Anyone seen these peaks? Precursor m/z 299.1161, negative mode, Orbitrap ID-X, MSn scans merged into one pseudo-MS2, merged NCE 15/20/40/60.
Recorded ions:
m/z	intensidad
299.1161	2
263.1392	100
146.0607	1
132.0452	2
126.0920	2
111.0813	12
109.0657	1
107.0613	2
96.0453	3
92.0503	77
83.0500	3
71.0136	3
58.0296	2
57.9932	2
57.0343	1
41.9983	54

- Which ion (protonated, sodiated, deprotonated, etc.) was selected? [M+Cl]-
- Neutral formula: C14H20N2O3
- Annotate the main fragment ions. 263.1392 C14H19N2O3-, 111.0813 C7H11O-, 96.0453 C5H6NO-, 92.0503 C6H6N-, 83.0500 C5H7O-, 41.9983 CNO-
- Neutral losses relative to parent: ClH (hydrogen chloride) to 263.1392
- Connectivity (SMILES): C(CCCCCC(=O)NO)C(=O)Nc1ccccc1
- Which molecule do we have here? Vorinostat
- Known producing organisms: Humicola fuscoatra
